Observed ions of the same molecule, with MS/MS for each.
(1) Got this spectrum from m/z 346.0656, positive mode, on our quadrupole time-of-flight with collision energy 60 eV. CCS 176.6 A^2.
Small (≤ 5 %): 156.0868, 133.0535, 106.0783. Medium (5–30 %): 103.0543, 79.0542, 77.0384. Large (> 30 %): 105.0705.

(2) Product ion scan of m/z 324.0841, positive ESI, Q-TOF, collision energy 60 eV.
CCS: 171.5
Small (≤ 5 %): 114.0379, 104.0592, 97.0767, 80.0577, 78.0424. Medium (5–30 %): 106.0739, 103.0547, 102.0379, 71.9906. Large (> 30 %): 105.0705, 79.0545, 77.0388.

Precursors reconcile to 323.0764 from 346.0656 as [M+Na]+; 323.0768 from 324.0841 as [M+H]+.
formula: C14H17N3O2S2
fragments: from the [M+H]+ precursor, 105.0705 C8H9+; 103.0547 C8H7+; 79.0545 C6H7+; 77.0388 C6H5+
smiles: Cc1cccc(CS(=O)(=O)c2nnc(N3CCCC3)s2)c1
